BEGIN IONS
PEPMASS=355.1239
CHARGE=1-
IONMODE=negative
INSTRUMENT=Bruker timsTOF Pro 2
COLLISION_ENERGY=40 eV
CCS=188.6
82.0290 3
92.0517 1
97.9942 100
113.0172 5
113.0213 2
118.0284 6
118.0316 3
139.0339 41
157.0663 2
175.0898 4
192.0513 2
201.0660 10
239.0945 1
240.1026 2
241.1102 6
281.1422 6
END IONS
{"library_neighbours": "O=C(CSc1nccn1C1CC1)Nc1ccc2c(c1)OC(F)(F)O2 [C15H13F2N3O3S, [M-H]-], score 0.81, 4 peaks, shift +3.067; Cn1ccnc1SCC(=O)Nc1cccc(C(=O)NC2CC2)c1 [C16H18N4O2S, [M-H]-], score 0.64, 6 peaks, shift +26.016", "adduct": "[M-H]-", "formula": "C18H20N4O2S", "fragments": "201.0660 C11H9N2O2-; 139.0339 C6H7N2S-; 97.9942 C3H2N2S-", "smiles": "c1ccc(NC(=O)CSc2nccn2C2CC2)cc1C(=O)NC1CC1"}
